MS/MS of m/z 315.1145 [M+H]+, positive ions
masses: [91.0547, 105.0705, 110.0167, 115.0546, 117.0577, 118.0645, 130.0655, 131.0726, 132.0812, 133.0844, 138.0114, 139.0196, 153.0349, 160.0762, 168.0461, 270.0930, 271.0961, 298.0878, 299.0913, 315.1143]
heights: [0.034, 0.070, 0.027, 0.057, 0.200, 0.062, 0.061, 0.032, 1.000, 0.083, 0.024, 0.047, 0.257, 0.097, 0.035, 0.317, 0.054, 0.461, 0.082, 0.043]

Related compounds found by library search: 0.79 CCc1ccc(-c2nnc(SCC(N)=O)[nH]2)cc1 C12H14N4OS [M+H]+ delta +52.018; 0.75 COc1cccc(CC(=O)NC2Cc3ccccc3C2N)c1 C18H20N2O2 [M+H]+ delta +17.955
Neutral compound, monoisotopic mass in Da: 314.1067
Candidate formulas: C17H15FN2O3 (+1.8 ppm), C14H16F2N2O4 (-1.9 ppm), C14H19ClF4O (+3.7 ppm), C12H16ClFN6O (+4.5 ppm); 53 CHNOPSFCl formulas within 10 ppm
Proposed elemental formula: C17H15FN2O3
For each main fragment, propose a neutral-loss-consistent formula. 298.0878 C17H13FNO3+, 270.0930 C16H13FNO2+, 132.0812 C9H10N+
What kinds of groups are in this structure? amide, benzene ring, aryl fluoride
Any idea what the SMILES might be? NC(=O)c1c(F)cccc1OCC(=O)N1CCc2ccccc21
So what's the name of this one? 2-[2-(2,3-dihydro-1H-indol-1-yl)-2-oxoethoxy]-6-fluorobenzamide
MS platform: Bruker timsTOF Pro 2
Energy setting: 20/40/60 eV combined
CCS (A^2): 170.2
